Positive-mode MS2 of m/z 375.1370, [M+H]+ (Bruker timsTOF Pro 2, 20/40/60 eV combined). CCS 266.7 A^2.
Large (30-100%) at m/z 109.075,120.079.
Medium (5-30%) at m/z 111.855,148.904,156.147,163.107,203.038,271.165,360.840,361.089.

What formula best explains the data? C19H22N2O4S. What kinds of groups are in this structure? amide; alcohol; sulfonamide; benzene ring. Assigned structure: Cc1cc(CNC(=O)C2(O)CCc3ccccc3C2)ccc1S(N)(=O)=O.
